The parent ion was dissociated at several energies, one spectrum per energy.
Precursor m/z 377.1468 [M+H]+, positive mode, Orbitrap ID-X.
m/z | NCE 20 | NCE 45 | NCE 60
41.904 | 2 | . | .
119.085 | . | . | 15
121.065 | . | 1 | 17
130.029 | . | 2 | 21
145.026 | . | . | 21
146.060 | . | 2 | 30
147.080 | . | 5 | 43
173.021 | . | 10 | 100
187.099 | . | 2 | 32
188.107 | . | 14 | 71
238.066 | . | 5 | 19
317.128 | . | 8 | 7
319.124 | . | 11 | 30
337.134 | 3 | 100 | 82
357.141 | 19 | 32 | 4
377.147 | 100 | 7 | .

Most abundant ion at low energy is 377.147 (C20H20F3N2O2+); at high energy it is 173.021 (C8H4F3O+).
- Note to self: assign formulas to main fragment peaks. 357.141 C20H19F2N2O2+, 337.134 C20H18FN2O2+, 319.124 C20H16FN2O+, 238.066 C15H9FNO+, 188.107 C12H14NO+, 187.099 C12H13NO+, 173.021 C8H4F3O+, 146.060 C9H8NO+
- Formula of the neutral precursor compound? C20H19F3N2O2
- Title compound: N-[3-methyl-4-(2-oxopiperidin-1-yl)phenyl]-2-(trifluoromethyl)benzamide
- Proposed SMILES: Cc1cc(NC(=O)c2ccccc2C(F)(F)F)ccc1N1CCCCC1=O
